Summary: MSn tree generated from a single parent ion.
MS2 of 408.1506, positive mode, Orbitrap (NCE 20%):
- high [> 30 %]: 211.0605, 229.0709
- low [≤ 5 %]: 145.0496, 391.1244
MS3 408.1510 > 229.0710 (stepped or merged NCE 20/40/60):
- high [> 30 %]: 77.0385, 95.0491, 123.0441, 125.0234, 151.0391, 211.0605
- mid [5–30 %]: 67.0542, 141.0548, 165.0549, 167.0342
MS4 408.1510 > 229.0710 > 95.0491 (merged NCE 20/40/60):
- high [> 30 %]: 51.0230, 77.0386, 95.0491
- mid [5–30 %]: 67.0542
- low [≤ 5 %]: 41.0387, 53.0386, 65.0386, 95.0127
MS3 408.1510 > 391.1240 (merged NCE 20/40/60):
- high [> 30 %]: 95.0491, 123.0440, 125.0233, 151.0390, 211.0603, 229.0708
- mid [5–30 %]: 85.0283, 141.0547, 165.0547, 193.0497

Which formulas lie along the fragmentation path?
C16H26NO11+ -(C6H13NO5)-> C10H13O6+ -(C4H6O5)-> C6H7O+
C16H26NO11+ -(H3N)-> C16H23O11+
Precursor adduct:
[M+NH4]+
What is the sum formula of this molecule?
C16H22O11
What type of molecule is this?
Organic oxygen compounds > Organooxygen compounds
Structure, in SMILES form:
O1C=C(C(=O)O)C2CC(=O)OC(C)C2C1OC1OC(CO)C(O)C(O)C1O
Usual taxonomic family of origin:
Oleaceae
